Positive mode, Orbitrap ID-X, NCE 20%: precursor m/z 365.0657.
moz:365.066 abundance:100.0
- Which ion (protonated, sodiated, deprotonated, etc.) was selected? [M+H]+
- Which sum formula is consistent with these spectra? C20H12O7
- Degrees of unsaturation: 15
